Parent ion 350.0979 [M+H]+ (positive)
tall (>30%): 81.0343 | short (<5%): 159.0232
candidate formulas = C9H16FN9OS2 (+0.9 ppm), C15H21ClFNO3S (-2.4 ppm), C16H16FN3O3S (+2.8 ppm), C16H19ClF3NS (+7.9 ppm), C14H16ClN7S (+8.5 ppm); 98 CHNOPSFCl formulas within 10 ppm
formula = C16H16FN3O3S
smiles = Cn1cc(S(=O)(=O)N(Cc2ccco2)c2ccccc2F)nc1C
instrument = Bruker timsTOF Pro 2
collision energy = 40 eV
ccs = 169.5
